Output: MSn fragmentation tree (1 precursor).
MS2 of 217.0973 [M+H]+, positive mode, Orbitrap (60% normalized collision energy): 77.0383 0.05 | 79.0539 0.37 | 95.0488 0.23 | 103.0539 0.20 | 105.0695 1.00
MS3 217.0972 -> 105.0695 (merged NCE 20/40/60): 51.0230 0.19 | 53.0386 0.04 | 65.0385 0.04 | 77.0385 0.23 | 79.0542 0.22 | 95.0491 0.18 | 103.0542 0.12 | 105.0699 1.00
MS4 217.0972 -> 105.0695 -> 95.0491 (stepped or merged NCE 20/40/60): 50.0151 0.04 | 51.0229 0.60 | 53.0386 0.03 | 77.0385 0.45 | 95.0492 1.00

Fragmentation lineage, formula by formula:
C12H13N2O2+ -(C4H4N2O2)-> C8H9+
- Top-ranked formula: C12H12N2O2
- Structure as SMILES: Cc1cccc(Cn2cc(C(=O)O)cn2)c1
